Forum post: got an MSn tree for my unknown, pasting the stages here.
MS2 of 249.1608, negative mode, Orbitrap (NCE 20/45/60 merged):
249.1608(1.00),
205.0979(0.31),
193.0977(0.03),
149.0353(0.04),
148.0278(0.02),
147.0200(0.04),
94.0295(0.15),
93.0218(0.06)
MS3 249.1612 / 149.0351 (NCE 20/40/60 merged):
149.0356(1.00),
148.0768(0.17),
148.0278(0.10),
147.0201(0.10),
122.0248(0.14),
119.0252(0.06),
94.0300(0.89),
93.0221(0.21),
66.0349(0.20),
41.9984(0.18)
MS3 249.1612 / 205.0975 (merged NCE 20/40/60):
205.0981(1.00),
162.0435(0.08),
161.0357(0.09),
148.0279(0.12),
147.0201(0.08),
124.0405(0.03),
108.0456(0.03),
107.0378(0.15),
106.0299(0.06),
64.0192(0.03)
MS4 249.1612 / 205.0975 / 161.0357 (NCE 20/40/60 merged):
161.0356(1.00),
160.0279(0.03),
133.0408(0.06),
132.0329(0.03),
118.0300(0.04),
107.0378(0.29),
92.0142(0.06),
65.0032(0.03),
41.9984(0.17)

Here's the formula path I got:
C14H21N2O2-, minus C7H16 gives C7H5N2O2-
C14H21N2O2-, minus C3H8 gives C11H13N2O2-, minus C3H8 gives C8H5N2O2-
Precursor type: [M-H]-. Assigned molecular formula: C14H22N2O2. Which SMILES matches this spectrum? CC(C)CN(CC(C)C)C(=O)c1cncc(O)c1.
